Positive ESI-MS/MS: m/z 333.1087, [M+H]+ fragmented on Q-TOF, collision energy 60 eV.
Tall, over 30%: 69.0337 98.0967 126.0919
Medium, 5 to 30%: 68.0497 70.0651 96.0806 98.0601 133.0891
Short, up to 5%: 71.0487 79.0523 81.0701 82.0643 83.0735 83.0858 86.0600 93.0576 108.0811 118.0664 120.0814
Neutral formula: C14H18F2N2O3S
Which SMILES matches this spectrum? CC(CN1CCCC1=O)Nc1ccc(S(=O)(=O)C(F)F)cc1
Structure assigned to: 1-{2-[(4-difluoromethanesulfonylphenyl)amino]propyl}pyrrolidin-2-one
